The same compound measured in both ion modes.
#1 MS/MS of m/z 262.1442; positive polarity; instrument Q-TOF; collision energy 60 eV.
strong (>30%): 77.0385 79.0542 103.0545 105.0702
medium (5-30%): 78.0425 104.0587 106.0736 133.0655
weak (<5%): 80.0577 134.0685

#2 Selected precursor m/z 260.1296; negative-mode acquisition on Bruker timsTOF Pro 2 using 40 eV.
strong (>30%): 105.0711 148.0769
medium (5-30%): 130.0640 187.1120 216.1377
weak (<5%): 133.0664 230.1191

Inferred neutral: 261.1369 from 262.1442 as [M+H]+, 261.1369 from 260.1296 as [M-H]-
Composition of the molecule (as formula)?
C15H19NO3
Main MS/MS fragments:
from the [M+H]+ precursor, 133.0655 C9H9O+; 105.0702 C8H9+; 103.0545 C8H7+; 79.0542 C6H7+; 77.0385 C6H5+
What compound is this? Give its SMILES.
Cc1ccc(C(=O)N2CCC(C)(C(=O)O)C2)cc1C
